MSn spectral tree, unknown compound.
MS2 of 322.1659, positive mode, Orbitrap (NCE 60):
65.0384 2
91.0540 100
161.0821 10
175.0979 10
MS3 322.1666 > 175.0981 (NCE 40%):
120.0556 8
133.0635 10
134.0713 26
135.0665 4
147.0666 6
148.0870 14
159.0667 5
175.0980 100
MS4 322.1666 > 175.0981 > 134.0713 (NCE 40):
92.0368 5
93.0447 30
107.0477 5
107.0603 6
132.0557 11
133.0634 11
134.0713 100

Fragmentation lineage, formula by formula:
C18H20N5O+ -(C9H9NO)-> C9H11N4+ -(C2H3N)-> C7H8N3+
1. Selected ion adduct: [M+H]+
2. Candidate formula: C18H19N5O
3. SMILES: c1(N2CCN(Cc3ccccc3)C(=O)C2)nc2cccnc2n1C
